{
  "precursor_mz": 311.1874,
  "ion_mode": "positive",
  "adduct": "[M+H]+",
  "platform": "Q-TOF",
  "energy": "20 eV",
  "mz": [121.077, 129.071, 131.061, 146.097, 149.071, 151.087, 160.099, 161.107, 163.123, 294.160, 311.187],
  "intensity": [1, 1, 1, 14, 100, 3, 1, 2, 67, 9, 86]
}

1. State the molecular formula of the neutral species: C18H22N4O
2. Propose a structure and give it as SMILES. CC(C)c1ncncc1C(=O)N1CC(N)C(c2ccccc2)C1
